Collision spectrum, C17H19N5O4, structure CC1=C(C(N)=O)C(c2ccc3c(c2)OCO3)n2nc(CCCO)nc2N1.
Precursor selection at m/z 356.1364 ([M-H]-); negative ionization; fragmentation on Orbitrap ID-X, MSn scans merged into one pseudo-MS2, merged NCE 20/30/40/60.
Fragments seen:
mz: [41.0142, 41.9979, 64.0189, 65.0142, 66.0094, 91.0184, 106.0407, 119.0496, 123.0670, 133.0514, 135.0669, 140.0696, 141.0775, 161.0825, 173.0823, 189.0771, 191.0928, 298.1055, 313.1288, 356.1341]
I: [0.27, 0.07, 0.07, 0.06, 0.04, 0.12, 0.11, 0.09, 0.05, 0.15, 0.05, 0.05, 0.06, 0.09, 0.05, 0.05, 0.87, 0.07, 1.00, 0.32]
